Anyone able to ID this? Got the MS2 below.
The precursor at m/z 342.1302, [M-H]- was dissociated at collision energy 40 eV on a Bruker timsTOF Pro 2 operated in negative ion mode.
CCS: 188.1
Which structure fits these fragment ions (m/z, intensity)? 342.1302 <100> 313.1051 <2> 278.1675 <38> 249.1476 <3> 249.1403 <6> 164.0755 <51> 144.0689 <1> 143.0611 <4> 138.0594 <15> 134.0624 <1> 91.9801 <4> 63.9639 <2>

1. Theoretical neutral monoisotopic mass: 343.1366
2. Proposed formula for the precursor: C15H21FN3O3S-
3. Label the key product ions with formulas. 249.1403 C14H18FN2O-; 91.9801 CH2NO2S-
4. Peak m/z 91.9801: CH2NO2S-
5. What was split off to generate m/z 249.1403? CH3NO2S
6. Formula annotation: C15H22FN3O3S
7. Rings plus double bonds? 6
8. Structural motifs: tertiary amine, aniline nitrogen, sulfonamide, benzene ring, piperidine, morpholine, aryl fluoride
9. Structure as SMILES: CNS(=O)(=O)c1ccc(N2CCC3OCCN(C)C3C2)c(F)c1
